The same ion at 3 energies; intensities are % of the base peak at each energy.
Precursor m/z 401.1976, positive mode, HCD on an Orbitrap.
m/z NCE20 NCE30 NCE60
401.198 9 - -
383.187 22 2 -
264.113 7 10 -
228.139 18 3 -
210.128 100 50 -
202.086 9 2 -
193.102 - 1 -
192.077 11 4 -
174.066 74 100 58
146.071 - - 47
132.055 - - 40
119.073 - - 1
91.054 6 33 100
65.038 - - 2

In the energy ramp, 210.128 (C15H16N+) starts as the base peak and 91.054 (C7H7+) ends as it.
What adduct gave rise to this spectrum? [M+H]+. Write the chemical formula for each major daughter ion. 383.187 C24H23N4O+, 228.139 C15H18NO+, 210.128 C15H16N+, 174.066 C9H8N3O+, 146.071 C8H8N3+, 132.055 C7H6N3+, 91.054 C7H7+. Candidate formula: C24H24N4O2. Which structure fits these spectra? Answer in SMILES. O=C(CCc1nc2ncccc2[nH]1)N(Cc1ccccc1)CC(O)c1ccccc1.
